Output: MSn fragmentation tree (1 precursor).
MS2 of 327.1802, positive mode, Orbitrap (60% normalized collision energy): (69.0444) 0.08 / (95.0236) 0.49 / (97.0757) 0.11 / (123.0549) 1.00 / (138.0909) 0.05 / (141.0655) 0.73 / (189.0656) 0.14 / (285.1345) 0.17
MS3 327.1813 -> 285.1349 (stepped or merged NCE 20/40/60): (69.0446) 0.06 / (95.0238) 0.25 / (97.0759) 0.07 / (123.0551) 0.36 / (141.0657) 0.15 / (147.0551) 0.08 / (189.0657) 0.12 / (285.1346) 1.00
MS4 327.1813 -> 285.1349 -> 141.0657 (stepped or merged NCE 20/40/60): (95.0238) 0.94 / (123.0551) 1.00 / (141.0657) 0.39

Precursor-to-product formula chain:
C18H23N4O2+ -(C3H6)-> C15H17N4O2+
{"adduct": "[M+H]+", "formula": "C18H22N4O2", "name": "1-ETHYL-N-(2-OXO-1-PROPYL-1,2,3,4-TETRAHYDROQUINOLIN-6-YL)-1H-PYRAZOLE-3-CARBOXAMIDE", "smiles": "CCCN1C(=O)CCc2cc(NC(=O)c3ccn(CC)n3)ccc21"}
